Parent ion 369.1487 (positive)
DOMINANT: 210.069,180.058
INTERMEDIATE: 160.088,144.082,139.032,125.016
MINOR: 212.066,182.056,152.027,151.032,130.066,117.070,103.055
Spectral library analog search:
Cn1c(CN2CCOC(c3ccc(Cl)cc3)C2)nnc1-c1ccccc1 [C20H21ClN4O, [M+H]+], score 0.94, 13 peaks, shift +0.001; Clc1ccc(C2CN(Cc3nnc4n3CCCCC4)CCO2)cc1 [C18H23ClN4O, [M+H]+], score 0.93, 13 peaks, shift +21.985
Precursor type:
[M+H]+
Determine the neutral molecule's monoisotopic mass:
368.1404
What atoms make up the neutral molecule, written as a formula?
C20H21ClN4O
Ion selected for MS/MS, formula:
C20H22ClN4O+
Top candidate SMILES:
Cn1c(CN2CCOC(c3ccccc3Cl)C2)nnc1-c1ccccc1
MS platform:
Bruker timsTOF Pro 2
Which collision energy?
40 eV
CCS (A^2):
187.8
